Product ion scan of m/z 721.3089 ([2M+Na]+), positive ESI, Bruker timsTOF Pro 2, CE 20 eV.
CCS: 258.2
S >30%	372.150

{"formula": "C18H21F2N3O2", "precursor_ion": "C36H42F4N6NaO4+"}
